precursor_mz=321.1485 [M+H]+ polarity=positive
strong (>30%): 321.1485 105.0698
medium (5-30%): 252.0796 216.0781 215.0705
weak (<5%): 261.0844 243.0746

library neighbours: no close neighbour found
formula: C21H20O3
fragments: 216.0781 C13H12O3+; 215.0705 C13H11O3+; 105.0698 C8H9+
smiles: c1c(C)cc2oc(=O)c3c(c2c1OCc1cccc(C)c1)CCC3
instrument: Orbitrap ID-X
collision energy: 20% (normalized)
